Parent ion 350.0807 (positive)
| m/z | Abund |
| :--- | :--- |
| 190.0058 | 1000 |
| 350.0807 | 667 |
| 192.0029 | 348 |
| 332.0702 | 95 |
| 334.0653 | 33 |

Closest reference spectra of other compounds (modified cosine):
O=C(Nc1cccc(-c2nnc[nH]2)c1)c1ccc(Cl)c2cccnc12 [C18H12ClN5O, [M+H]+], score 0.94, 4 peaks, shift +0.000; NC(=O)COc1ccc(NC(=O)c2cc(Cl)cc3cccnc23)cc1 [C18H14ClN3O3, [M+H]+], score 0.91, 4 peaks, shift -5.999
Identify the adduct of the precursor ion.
[M+H]+
Neutral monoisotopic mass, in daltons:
349.0730
Molecular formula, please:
C18H12ClN5O
Record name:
5-chloro-N-[4-(4H-1,2,4-triazol-3-yl)phenyl]quinoline-8-carboxamide
Candidate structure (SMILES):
O=C(Nc1ccc(-c2nnc[nH]2)cc1)c1ccc(Cl)c2cccnc12
MS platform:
Bruker timsTOF Pro 2
Which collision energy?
20 eV
Collision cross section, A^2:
185.1
